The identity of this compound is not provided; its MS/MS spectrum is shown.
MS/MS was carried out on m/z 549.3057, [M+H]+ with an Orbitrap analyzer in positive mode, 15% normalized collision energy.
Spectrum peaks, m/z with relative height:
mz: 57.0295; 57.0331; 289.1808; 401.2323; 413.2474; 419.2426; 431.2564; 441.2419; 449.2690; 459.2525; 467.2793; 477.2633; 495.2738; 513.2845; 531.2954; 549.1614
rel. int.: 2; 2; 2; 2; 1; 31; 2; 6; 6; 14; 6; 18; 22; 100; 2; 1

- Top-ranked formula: C30H44O9
- Structure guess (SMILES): CC(CC(=O)CC(C)(O)C1CC(=O)C2(C)C3=C(C(=O)C(O)C12C)C1(C)CCC(O)C(C)(C)C1CC3O)C(=O)O
- Name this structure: 20-Hydroxylganoderic acid G
